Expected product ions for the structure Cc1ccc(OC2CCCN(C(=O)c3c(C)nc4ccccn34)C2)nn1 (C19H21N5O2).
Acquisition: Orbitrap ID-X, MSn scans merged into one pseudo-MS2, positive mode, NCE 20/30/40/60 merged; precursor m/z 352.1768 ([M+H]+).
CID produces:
51.0229 ... 7
63.0228 ... 12
64.0181 ... 13
81.0334 ... 6
90.0337 ... 64
131.0603 ... 10
159.0552 ... 100
242.1288 ... 22
